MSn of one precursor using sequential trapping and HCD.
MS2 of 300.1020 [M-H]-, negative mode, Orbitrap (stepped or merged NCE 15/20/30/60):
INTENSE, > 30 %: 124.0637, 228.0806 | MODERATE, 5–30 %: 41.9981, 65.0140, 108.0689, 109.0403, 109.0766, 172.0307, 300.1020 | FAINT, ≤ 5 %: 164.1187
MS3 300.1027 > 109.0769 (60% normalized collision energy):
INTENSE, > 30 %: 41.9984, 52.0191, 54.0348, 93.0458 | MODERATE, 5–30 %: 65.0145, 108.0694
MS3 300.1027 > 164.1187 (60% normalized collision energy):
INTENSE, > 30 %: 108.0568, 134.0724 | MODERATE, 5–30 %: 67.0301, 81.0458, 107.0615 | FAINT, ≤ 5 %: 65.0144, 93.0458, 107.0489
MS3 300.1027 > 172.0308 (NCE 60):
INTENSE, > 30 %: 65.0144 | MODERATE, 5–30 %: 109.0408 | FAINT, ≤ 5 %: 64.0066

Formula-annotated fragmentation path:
C12H18N3O4S- -(C6H9NO4S)-> C6H9N2-
C12H18N3O4S- -(C6H10NO2)-> C6H8N2O2S-
Formula: C12H19N3O4S
Smiles: CC(C)c1ncc(S(=O)(=O)N(CCC(=O)O)C2CC2)[nH]1
